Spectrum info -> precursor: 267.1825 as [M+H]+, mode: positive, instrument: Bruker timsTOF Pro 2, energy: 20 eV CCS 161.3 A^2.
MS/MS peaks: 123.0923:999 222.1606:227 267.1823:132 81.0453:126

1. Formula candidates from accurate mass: C10H23FN4O3 (-0.7 ppm), C11H27N2O3P (-2.7 ppm), C13H22N4O2 (+3.6 ppm), C8H23ClN8 (+6.8 ppm), C10H26N4O2S (-9.1 ppm); 7 CHNOPSFCl formulas within 10 ppm
2. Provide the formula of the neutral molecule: C13H22N4O2
3. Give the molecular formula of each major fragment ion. 222.1606 C12H20N3O+; 123.0923 C7H11N2+; 81.0453 C4H5N2+
4. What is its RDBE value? 5
5. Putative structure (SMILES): CC1OCCN(Cc2ccn(C(C)C)n2)C1C(N)=O
